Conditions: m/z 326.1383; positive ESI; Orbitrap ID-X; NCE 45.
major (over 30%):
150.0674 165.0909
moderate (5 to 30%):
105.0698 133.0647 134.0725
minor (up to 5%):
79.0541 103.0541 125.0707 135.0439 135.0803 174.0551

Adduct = [M+H]+
Formula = C19H19NO4
Rdbe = 11
Groups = methoxy, benzene ring
Smiles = COc1ccc(CCNc2cc(=O)oc3ccccc23)cc1OC
